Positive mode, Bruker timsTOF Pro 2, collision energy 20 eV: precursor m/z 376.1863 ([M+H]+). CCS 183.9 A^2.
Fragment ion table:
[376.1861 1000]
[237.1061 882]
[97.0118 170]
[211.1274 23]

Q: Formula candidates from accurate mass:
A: C20H26FN3OS (+2.6 ppm), C16H32ClF2NO2S (-5.4 ppm), C14H29Cl2F2N5 (+5.9 ppm), C11H25F3N7O2P (+8.2 ppm), C13H31FN3O4PS (+8.9 ppm); 70 CHNOPSFCl formulas within 10 ppm
Q: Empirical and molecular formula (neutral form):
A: C20H26FN3OS
Q: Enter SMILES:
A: O=C(NCCc1cccc(F)c1)NCC1CCN(Cc2cccs2)CC1
